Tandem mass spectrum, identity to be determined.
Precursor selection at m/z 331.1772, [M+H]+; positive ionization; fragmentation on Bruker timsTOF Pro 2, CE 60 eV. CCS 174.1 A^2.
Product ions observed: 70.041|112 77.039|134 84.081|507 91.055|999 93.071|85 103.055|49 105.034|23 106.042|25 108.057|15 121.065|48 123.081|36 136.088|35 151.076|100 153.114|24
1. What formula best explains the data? C17H22N4O3
2. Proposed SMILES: COc1cccc(OC)c1CC(=O)N1CCCCC1c1nc[nH]n1
3. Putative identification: 2-(2,6-dimethoxyphenyl)-1-[2-(1H-1,2,4-triazol-3-yl)piperidin-1-yl]ethan-1-one
